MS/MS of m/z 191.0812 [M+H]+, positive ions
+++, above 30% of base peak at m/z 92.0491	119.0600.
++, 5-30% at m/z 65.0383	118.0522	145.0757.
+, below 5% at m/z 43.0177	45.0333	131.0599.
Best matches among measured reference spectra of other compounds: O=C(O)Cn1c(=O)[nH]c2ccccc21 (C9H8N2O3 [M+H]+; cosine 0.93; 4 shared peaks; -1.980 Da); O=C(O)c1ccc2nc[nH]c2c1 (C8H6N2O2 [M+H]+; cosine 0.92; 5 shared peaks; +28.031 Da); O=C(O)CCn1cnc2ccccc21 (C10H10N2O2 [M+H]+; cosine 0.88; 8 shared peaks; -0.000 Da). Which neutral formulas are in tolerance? C10H10N2O2 (-1.6 ppm), C5H11ClN6 (+2.9 ppm). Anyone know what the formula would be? C10H10N2O2. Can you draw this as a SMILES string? CC(C(=O)O)n1cnc2ccccc21. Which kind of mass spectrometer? Orbitrap ID-X. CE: NCE 60%.
